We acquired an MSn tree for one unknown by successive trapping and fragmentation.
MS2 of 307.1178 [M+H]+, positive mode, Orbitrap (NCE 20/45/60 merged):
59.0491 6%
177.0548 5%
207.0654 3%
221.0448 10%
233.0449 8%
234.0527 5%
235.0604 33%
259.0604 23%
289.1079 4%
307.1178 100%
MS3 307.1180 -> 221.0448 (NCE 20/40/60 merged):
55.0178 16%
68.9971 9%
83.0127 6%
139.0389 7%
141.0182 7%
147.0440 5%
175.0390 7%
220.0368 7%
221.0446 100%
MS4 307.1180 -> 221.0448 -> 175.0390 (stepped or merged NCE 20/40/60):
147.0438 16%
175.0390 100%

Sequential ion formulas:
C16H19O6+ -(C5H10O)-> C11H9O5+ -(CH2O2)-> C10H7O3+
FORMULA: C16H18O6
SMILES: COc1c2c(cc3oc(CO)cc(=O)c13)OC(C(C)(C)O)C2
NAME: Cimifugin
REPORTED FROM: Saposhnikovia divaricata, Ostericum grosseserratum and others
